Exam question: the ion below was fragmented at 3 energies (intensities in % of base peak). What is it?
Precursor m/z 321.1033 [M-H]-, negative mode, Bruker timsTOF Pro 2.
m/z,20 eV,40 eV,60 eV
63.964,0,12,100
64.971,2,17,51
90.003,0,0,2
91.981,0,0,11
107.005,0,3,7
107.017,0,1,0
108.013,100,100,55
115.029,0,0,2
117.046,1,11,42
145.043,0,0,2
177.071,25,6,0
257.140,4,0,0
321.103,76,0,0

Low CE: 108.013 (C2H6NO2S-) most intense. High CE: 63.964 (O2S-) most intense.
Assign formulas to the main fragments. 117.046 C7H5N2-, 108.013 C2H6NO2S-, 91.981 CH2NO2S-, 64.971 HO2S-, 63.964 O2S-
Which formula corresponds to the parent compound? C14H18N4O3S
Canonical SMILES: CCNS(=O)(=O)C1CCN(C(=O)c2cnn3ccccc23)C1
Structure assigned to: N-ethyl-1-{pyrazolo[1,5-a]pyridine-3-carbonyl}pyrrolidine-3-sulfonamide
